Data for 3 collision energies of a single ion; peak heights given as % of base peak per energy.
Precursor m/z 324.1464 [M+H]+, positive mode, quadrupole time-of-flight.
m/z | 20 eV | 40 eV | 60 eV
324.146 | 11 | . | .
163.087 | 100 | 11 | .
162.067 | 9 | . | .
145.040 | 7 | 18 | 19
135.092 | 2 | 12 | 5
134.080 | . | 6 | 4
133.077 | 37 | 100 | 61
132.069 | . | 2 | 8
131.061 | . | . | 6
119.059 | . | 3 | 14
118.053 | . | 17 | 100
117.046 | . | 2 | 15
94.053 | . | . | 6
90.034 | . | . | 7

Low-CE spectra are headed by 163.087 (C9H11N2O+); high-CE spectra are headed by 118.053 (C7H6N2+).
Assign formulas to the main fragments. 163.087 C9H11N2O+; 145.040 C8H5N2O+; 135.092 C8H11N2+; 133.077 C8H9N2+; 118.053 C7H6N2+; 117.046 C7H5N2+
Predicted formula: C17H17N5O2
Write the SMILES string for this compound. O=C(NC1(c2ncccn2)CCOCC1)c1n[nH]c2ccccc12
